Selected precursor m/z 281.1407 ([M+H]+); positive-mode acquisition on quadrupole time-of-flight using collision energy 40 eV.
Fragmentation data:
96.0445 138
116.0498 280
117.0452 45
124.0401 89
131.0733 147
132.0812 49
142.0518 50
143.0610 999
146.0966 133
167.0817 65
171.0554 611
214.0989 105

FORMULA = C16H16N4O
SMILES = c1ccn(CCNC(=O)c2cccc(-n3cccn3)c2)c1
